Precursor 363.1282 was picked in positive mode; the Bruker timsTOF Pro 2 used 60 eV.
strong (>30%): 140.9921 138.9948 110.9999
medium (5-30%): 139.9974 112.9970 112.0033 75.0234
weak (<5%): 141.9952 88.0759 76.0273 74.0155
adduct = [M+H]+
formula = C19H20ClFN2O2
smiles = O=C(NCC(c1ccc(F)cc1)N1CCOCC1)c1ccccc1Cl
